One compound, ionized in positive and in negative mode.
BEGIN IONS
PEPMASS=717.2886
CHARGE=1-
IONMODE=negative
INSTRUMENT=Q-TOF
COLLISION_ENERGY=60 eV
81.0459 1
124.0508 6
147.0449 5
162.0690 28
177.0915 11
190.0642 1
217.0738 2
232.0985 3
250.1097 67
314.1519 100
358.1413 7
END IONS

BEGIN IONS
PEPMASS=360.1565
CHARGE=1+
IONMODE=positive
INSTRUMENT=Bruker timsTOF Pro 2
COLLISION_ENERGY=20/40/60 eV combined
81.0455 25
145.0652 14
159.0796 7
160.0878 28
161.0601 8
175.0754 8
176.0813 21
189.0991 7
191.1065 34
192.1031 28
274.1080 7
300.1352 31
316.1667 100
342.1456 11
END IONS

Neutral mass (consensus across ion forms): 359.1479 from 717.2886 as [2M-H]-, 359.1492 from 360.1565 as [M+H]+
1. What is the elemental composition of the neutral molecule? C18H21N3O5
2. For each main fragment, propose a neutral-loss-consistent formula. from the [2M-H]- precursor, 358.1413 C18H20N3O5-, 314.1519 C17H20N3O3-, 177.0915 C11H13O2-, 162.0690 C8H8N3O-, 124.0508 C5H6N3O-
3. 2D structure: COc1cc2c(cc1OC)C(CC(=O)O)N(C(=O)Cn1cccn1)CC2
